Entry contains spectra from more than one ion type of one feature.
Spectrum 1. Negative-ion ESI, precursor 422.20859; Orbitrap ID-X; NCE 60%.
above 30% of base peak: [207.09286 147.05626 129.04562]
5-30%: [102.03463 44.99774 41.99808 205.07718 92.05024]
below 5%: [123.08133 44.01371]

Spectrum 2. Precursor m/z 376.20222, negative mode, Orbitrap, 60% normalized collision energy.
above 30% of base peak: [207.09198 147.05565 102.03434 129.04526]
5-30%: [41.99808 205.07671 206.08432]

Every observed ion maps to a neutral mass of 377.2104 from 422.20859 as [M+HCOO]-, 377.2095 from 376.20222 as [M-H]-.
1. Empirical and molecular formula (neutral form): C23H27N3O2
2. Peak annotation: from the [M+HCOO]- precursor, 207.09286 C14H11N2-, 205.07718 C14H9N2-, 129.04562 C8H5N2-, 102.03463 C7H4N-, 41.99808 CNO-
3. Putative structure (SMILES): O=C(NC1CCCCCC1CO)C(c1ccccc1)n1cnc2ccccc21
